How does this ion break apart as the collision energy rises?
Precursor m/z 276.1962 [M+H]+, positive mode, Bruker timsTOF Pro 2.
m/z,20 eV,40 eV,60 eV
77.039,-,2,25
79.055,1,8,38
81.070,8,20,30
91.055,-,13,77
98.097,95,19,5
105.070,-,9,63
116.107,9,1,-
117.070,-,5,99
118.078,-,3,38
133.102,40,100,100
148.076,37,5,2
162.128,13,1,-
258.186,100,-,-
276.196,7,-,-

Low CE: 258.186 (C17H24NO+) most intense. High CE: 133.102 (C10H13+) most intense.
Fragments: 258.186 C17H24NO+, 162.128 C11H16N+, 148.076 C9H10NO+, 133.102 C10H13+, 118.078 C9H10+, 117.070 C9H9+, 105.070 C8H9+, 98.097 C6H12N+
Formula: C17H25NO2
Smiles: CC(C)c1cccc(CC(=O)NCC2CCCC2O)c1
